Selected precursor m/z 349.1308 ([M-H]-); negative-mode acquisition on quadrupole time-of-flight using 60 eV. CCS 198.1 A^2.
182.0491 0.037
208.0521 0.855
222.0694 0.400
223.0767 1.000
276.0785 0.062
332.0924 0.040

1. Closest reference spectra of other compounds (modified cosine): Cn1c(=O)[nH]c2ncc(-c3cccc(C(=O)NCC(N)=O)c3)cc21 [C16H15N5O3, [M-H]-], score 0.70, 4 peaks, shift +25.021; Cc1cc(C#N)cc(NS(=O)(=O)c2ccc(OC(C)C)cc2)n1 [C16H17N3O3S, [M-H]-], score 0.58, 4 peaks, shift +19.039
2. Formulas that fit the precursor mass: C19H18N4O3 (+0.5 ppm), C12H18N10OS (-1.4 ppm), C10H25F2N4O3PS (+7.9 ppm), C16H22N4O3S (-9.1 ppm); 76 CHNOPSFCl formulas within 10 ppm
3. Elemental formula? C19H18N4O3
4. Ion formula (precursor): C19H17N4O3-
5. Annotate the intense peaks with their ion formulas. 276.0785 C16H10N3O2-; 222.0694 C13H8N3O-; 208.0521 C12H6N3O-
6. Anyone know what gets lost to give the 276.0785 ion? C3H7NO
7. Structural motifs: amide; benzene ring; pyridine; imidazole
8. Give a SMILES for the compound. Cn1c(=O)[nH]c2ncc(-c3cccc(C(=O)NC4C5COCC54)c3)cc21
